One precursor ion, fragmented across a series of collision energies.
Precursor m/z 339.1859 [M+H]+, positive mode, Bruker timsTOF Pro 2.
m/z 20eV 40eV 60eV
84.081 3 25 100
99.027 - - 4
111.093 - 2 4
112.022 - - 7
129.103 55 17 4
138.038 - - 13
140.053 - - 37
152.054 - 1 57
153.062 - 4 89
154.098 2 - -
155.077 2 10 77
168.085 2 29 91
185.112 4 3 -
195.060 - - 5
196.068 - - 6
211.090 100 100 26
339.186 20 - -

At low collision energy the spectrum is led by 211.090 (C10H15N2OS+); at high energy, 84.081 (C5H10N+) takes over.
What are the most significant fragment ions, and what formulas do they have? 211.090 C10H15N2OS+, 168.085 C9H14NS+, 155.077 C8H13NS+, 153.062 C8H11NS+, 152.054 C8H10NS+, 140.053 C7H10NS+, 138.038 C7H8NS+, 129.103 C6H13N2O+. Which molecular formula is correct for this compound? C16H26N4O2S. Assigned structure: C(=O)(NCCc1nc(C(C)(C)C)cs1)NC1CCCCNC1=O.
